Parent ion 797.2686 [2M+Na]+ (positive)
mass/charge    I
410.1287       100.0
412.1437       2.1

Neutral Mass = 387.1394
Formula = C20H19F2N3O3
Instrument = Bruker timsTOF Pro 2
Collision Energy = 60 eV
Ccs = 260.4
